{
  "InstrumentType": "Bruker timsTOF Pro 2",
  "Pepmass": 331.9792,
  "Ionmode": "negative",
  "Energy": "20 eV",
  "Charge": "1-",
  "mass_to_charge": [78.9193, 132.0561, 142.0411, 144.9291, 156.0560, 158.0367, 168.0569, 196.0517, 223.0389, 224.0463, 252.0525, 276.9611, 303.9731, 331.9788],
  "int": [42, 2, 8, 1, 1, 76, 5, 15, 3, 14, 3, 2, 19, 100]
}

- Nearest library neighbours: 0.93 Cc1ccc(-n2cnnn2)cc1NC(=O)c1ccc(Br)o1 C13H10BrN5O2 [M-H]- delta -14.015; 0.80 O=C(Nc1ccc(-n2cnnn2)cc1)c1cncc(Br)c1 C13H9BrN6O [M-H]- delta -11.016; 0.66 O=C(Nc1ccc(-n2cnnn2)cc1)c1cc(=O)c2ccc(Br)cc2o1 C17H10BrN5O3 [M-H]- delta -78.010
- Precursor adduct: [M-H]-
- How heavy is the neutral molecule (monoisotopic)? 332.9861
- Empirical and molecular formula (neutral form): C12H8BrN5O2
- Candidate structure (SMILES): O=C(Nc1cccc(-n2cnnn2)c1)c1ccc(Br)o1
